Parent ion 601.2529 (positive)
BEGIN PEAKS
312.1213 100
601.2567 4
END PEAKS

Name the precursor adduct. [2M+Na]+. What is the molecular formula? C16H19NO4. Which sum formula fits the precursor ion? C32H38N2NaO8+. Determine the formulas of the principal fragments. 312.1213 C16H19NNaO4+. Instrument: Bruker timsTOF Pro 2. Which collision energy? 20 eV. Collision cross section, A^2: 230.7.
